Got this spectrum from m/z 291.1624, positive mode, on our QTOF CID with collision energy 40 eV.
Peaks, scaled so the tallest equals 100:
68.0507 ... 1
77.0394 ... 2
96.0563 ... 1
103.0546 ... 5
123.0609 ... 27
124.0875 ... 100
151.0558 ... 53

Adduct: [M+H]+
Formula: C15H19FN4O
Groups: amide, benzene ring, aryl fluoride
Smiles: c1(C)nnc(CCNC(=O)c2cc(C)c(F)c(C)c2)n1C
Name: N-[2-(4,5-dimethyl-4H-1,2,4-triazol-3-yl)ethyl]-4-fluoro-3,5-dimethylbenzamide
